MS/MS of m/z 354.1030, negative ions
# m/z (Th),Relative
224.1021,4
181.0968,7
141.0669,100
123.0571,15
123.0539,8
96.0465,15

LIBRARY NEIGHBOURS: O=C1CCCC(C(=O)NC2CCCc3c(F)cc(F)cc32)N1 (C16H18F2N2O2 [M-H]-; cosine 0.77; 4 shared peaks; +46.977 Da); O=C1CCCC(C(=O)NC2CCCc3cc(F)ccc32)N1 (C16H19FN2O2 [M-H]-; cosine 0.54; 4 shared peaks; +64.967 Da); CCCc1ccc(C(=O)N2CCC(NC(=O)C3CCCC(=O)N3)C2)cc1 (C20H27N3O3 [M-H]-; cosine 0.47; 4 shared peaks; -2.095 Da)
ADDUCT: [M-H]-
CANDIDATE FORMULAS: C16H19ClFN3O3 (+1.1 ppm), C10H20F3NO9 (+3.5 ppm), C9H15F6N5O3 (+6.7 ppm); 86 CHNOPSFCl formulas within 10 ppm
FORMULA: C16H19ClFN3O3
NAME: 2-chloro-4-fluoro-N-[(2S)-1-{[(2R)-6-oxopiperidin-2-yl]formamido}propan-2-yl]benzamide
SMILES: CC(CNC(=O)C1CCCC(=O)N1)NC(=O)c1ccc(F)cc1Cl
INSTRUMENT: Bruker timsTOF Pro 2
COLLISION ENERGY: 40 eV
CCS: 182.8
